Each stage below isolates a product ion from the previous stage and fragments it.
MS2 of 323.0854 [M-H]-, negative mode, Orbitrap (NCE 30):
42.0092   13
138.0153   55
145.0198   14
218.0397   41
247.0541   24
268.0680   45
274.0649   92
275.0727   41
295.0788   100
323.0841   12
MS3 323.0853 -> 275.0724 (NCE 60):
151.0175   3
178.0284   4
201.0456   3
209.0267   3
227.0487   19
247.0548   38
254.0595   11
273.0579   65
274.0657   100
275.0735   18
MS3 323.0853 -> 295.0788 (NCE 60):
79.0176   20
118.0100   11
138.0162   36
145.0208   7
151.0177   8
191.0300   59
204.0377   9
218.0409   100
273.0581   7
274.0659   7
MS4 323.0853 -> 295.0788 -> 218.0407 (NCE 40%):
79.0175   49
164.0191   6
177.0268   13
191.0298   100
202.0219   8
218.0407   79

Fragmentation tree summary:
C16H9F2N6- -(FHN2)-> C16H8FN4-
C16H9F2N6- -(N2)-> C16H9F2N4-
{"formula": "C16H10F2N6", "smiles": "Fc1cc(F)cc(-c2[nH]ncc2-c2nnnn2-c2ccccc2)c1"}
